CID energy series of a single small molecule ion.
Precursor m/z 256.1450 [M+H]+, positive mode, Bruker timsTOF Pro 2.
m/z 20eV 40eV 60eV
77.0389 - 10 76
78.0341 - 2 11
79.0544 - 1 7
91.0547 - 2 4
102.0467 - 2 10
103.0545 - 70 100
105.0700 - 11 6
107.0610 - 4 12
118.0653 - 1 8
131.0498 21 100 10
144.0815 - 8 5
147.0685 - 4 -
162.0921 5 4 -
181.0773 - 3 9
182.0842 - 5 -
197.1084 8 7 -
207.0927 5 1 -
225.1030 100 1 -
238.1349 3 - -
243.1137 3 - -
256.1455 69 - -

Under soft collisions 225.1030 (C14H13N2O+) leads; under hard collisions 103.0545 (C8H7+) leads.
fragments	225.1030 C14H13N2O+; 131.0498 C9H7O+; 107.0610 C6H7N2+; 105.0700 C8H9+; 103.0545 C8H7+; 78.0341 C5H4N+; 77.0389 C6H5+
formula	C15H17N3O
smiles	CNC(=O)c1cccc(CCNc2ccccn2)c1
